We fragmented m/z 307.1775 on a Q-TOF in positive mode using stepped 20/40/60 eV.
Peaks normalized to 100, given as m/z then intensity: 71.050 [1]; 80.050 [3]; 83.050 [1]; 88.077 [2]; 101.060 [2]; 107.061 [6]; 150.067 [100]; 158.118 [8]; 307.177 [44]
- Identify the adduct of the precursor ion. [M+H]+
- Which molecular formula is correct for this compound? C15H22N4O3
- Structure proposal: N1(C(=O)Nc2cc(C)c(C)nn2)CC(C)OC2(CCOC2)C1
